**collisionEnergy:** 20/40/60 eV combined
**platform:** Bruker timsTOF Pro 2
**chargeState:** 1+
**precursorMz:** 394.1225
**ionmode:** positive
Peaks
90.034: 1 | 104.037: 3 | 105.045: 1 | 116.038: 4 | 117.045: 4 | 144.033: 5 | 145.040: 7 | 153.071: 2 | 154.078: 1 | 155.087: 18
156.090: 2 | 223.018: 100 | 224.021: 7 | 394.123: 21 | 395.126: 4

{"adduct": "[M+H]+", "formula": "C21H19N3O3S", "smiles": "C(=O)(NCCc1cccc2ccccc12)c1nc(S(C)(=O)=O)n2ccccc12"}
